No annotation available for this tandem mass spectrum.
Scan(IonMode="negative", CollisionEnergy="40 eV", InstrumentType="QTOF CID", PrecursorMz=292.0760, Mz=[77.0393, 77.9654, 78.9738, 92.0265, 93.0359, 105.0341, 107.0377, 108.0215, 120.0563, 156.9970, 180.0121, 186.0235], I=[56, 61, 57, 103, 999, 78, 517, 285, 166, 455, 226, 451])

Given [M-H]-, one obtains M = 292.0760 + 1.0073 = 293.0833 Da.
At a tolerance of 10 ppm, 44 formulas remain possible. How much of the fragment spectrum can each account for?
C13H15N3O3S -0.5 ppm, 100%
C10H16FN3O4S -4.4 ppm, 100%
C11H20NO4PS -6.1 ppm, 100%
Parsimony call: C13H15N3O3S (-0.5 ppm, RDBE 8) beats C10H16FN3O4S, which covers the fragments equally but needs more heteroatom kinds.
The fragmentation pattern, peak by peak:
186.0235 C7H8NO3S-, loss of C6H6N2
180.0121 C8H6NO2S-, loss of C5H8N2O
156.9970 C6H5O3S-, loss of C7H9N3
120.0563 C6H6N3-, loss of C7H8O3S
105.0341 C7H5O-, loss of C6H9N3O2S
93.0359 C6H5O-, loss of C7H9N3O2S
77.9654 NO2S-, loss of C13H14N2O
Q: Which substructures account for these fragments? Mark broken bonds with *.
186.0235 *N(*)S(=O)(=O)c1ccccc1OC
156.9970 *Oc1ccccc1S(*)(=O)=O
120.0563 *N1CC(c2cc[nH]n2)C1
105.0341 *c1ccccc1OC
Annotation: COc1ccccc1S(=O)(=O)N1CC(c2cc[nH]n2)C1, C13H15N3O3S
